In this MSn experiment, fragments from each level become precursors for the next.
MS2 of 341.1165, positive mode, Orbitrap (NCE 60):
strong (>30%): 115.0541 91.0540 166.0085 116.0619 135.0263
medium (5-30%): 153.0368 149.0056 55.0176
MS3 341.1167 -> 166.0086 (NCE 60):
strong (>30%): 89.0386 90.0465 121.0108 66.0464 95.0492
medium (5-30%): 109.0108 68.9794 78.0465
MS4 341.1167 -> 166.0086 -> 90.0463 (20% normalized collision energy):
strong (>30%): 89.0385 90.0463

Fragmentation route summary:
C15H21N2O5S+ -(C7H15N2O3)-> C8H6O2S+
Adduct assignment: [M+H]+. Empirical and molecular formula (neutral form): C15H20N2O5S. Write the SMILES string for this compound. c1(S(=O)(=O)N2CCNC(=O)CC2)cc(C(=O)O)ccc1C(C)C.
